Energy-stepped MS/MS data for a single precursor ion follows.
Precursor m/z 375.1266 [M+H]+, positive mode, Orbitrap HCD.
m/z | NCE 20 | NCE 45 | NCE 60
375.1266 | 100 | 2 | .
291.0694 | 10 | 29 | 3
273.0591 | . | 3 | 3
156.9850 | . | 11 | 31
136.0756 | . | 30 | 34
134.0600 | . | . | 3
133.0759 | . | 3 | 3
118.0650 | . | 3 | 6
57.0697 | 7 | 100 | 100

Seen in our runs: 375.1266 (C20H21ClFN2O2+) tops the low-energy scan, 57.0697 (C4H9+) tops the high-energy scan.
1. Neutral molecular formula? C20H20ClFN2O2
2. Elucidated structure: CC(C)(C)C(=O)N1CCc2ccc(NC(=O)c3ccc(F)cc3Cl)cc21
